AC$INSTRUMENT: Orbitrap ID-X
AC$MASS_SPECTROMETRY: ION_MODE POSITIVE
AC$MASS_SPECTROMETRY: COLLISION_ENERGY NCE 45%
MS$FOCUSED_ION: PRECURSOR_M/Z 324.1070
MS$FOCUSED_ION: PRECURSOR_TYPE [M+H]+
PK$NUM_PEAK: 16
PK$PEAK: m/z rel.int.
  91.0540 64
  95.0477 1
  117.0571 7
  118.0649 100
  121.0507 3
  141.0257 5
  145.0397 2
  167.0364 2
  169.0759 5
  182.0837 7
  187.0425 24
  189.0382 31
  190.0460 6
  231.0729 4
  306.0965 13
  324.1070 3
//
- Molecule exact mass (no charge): 323.0994
- Ion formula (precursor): C14H13F3N5O+
- Which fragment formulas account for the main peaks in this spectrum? 189.0382 C6H4F3N4+, 118.0649 C8H8N+, 91.0540 C7H7+
- Composition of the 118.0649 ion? C8H8N+
- Lost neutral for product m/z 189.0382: C8H9NO
- Are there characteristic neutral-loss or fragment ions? 91.0540 = benzyl/tropylium
- what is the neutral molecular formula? C14H12F3N5O
- Unsaturation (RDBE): 10
- Functional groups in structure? alcohol, aniline nitrogen, benzene ring, trifluoromethyl
- 2D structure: OC(CNc1ccc2nnc(C(F)(F)F)n2n1)c1ccccc1
